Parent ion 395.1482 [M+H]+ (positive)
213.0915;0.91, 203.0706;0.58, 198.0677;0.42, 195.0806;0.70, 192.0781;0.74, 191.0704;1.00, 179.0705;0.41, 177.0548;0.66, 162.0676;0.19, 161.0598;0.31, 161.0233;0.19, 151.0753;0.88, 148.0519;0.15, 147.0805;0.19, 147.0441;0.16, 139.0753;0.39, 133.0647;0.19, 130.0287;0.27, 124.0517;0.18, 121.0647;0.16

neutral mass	394.1416
formula	C23H22O6
rdbe	13
class	Rotenoids
groups	ketone, methoxy, benzene ring
smiles	COc1cc2c(cc1OC)C1C(=O)c3ccc4c(c3OC1CO2)C=CC(C)(C)O4
name	Deguelin
main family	Fabaceae
instrument	Orbitrap ID-X
collision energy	60% (normalized)
